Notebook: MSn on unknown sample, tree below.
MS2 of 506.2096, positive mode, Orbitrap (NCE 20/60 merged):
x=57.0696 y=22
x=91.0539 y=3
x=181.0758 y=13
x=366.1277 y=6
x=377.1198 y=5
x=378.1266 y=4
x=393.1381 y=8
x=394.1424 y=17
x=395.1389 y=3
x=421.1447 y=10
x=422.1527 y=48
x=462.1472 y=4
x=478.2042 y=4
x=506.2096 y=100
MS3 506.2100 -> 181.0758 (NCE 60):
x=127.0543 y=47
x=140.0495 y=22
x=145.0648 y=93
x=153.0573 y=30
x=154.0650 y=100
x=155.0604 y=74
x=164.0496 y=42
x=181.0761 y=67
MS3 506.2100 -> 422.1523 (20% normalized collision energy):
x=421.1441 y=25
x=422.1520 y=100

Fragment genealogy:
C29H25FN7O+ -(C5H8O)-> C24H17FN7+
ADDUCT: [M+H]+
FORMULA: C29H24FN7O
CLASS: Phenylpyridines
SMILES: CC(C)CC(=O)Nc1cncc(-c2ccc3[nH]nc(-c4nc5c(-c6cccc(F)c6)cncc5[nH]4)c3c2)c1
NAME: Adavivint
